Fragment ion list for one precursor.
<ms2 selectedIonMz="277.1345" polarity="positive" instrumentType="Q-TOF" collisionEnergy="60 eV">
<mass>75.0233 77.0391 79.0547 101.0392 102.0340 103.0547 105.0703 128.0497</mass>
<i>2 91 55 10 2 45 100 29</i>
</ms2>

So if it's [M+H]+, the molecule itself is 277.1345 - 1.0073 = 276.1272 Da.
Q: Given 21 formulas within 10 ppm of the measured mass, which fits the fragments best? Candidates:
C15H17FN2O2 -0.7 ppm, 100%
C18H16N2O +3.5 ppm, 100%
C15H20N2OS -8.7 ppm, 100%
C11H13FN8 +9.1 ppm, 100%
Both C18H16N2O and C15H17FN2O2 rationalize the MS/MS pattern to the same extent, and the correct formula is C15H17FN2O2 (-0.7 ppm, RDBE 8).
Given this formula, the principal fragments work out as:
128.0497 C9H6N+, loss of C6H12FNO2
79.0547 C6H7+, loss of C9H11FN2O2
77.0391 C6H5+, loss of C9H13FN2O2; phenyl
Rough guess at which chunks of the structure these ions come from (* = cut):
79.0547 *c1ccc(*)cc1
77.0391 *c1ccc(*)cc1
Everything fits Cc1ccoc1C(C)NC(C(N)=O)c1ccc(F)cc1, a C15H17FN2O2 molecule.
